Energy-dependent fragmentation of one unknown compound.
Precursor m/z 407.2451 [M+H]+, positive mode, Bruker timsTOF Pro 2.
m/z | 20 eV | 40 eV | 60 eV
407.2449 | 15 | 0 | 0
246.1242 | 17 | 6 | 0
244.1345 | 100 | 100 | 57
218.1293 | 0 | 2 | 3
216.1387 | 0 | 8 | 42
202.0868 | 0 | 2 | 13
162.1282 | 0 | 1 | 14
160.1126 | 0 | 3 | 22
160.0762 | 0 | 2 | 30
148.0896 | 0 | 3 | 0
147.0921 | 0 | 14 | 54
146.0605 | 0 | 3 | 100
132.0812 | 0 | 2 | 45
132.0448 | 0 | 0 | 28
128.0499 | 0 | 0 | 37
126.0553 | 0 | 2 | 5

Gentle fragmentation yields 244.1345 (C15H18NO2+) as the main ion, while stronger fragmentation makes 146.0605 (C9H8NO+) the main ion.
Peak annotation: 246.1242 C13H16N3O2+; 244.1345 C15H18NO2+; 216.1387 C14H18NO+; 202.0868 C12H12NO2+; 162.1282 C11H16N+; 160.1126 C11H14N+; 160.0762 C10H10NO+; 147.0921 C9H11N2+. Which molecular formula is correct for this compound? C24H30N4O2. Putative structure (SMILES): N1(C(=O)CCC(=O)N2CCN(c3ccccn3)CC2)CCCC(C)c2ccccc21.
